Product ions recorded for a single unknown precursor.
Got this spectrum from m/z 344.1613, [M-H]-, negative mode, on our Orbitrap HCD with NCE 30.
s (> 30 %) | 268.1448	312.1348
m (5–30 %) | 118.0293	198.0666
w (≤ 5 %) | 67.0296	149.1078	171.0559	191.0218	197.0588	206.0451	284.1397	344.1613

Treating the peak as [M-H]- leaves a neutral of 344.1613 + 1.0073 = 345.1686 Da.
Got 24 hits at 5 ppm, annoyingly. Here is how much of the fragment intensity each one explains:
C18H23N3O4 -0.8 ppm, 100%
C13H24ClN7O2 +1.7 ppm, 91%
C12H24N7O3P +2.2 ppm, 90%
C15H24FN3O5 -4.1 ppm, 87%
Given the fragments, C18H23N3O4 is the most plausible formula (-0.8 ppm; RDBE 9).
Key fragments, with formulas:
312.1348 C17H18N3O3-, loss of methanol (CH4O)
284.1397 C16H18N3O2-, loss of C2H4O2
268.1448 C16H18N3O-, loss of C2H4O3
198.0666 C11H8N3O-, loss of C7H14O3
149.1078 C9H13N2-, loss of C9H9NO4
118.0293 C7H4NO-, loss of C11H18N2O3
67.0296 C3H3N2-, loss of C15H19NO4
Parts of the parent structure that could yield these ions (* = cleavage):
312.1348 *C(=O)C(NC(=O)c1ccnn1C(CC)CC)c1cccc(O)c1
284.1397 *C(NC(=O)c1ccnn1C(CC)CC)c1cccc(O)c1
268.1448 *c1cccc(C(*)NC(=O)c2ccnn2C(CC)CC)c1
118.0293 *NC(*)c1cccc(O)c1
Our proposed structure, CCC(CC)n1nccc1C(=O)NC(C(=O)OC)c1cccc(O)c1, matches the formula C18H23N3O4.
